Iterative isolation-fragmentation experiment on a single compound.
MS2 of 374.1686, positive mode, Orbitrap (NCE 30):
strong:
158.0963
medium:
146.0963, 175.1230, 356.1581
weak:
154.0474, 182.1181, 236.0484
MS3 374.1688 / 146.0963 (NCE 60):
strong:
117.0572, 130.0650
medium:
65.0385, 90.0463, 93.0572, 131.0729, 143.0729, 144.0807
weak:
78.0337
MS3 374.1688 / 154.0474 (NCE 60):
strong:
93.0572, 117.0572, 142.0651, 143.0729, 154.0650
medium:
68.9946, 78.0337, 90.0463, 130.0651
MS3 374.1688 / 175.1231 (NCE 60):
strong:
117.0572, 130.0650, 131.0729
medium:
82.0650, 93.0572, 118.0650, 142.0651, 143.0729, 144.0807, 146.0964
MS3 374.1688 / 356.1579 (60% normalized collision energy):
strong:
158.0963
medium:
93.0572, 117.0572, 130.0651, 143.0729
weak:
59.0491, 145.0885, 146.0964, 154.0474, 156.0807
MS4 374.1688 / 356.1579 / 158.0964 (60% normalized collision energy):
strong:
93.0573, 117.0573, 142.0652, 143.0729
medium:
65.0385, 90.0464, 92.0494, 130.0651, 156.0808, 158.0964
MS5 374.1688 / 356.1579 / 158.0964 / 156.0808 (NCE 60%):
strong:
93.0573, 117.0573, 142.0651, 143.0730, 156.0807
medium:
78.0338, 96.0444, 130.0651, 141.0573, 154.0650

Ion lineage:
C17H23F3N3O3+, minus C7H11F3N2O3 gives C10H12N+
C17H23F3N3O3+, minus C12H16N2O2 gives C5H7F3NO+
C17H23F3N3O3+, minus C6H8F3NO3 gives C11H15N2+
C17H23F3N3O3+, minus H2O gives C17H21F3N3O2+, minus C6H9F3N2O2 gives C11H12N+, minus H2 gives C11H10N+
{"adduct": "[M+H]+", "formula": "C17H22F3N3O3", "smiles": "CC(C)(NC(=O)C(F)(F)F)C(=O)N1CCC(O)(Cc2ccccn2)CC1"}
